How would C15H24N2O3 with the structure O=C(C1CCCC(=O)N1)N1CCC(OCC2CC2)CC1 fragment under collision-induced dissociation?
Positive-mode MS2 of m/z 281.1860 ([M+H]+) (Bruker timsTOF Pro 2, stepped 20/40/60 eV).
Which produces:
No.,m/z,Height,label
1,70.066,5,C4H8N+
2,84.082,20,C5H10N+
3,98.061,63,C5H8NO+
4,102.092,27,C5H12NO+
5,156.139,9,C9H18NO+
6,209.129,9,C11H17N2O2+
7,227.140,100,C11H19N2O3+
8,281.186,31,C15H25N2O3+
